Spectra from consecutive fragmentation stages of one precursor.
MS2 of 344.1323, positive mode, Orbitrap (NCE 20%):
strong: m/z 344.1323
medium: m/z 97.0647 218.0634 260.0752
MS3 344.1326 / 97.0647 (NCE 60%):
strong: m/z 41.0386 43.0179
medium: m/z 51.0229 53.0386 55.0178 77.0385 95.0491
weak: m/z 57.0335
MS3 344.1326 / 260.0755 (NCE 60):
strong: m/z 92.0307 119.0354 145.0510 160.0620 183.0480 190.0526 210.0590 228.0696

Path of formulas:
C14H17F3N5O2+, minus C8H8F3N5O gives C6H9O+
C14H17F3N5O2+, minus C5H8O gives C9H9F3N5O+
adduct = [M+H]+
formula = C14H16F3N5O2
smiles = FC(F)(F)c1nc(N2CCOC3(CCCOC3)C2)c2[nH]cnc2n1
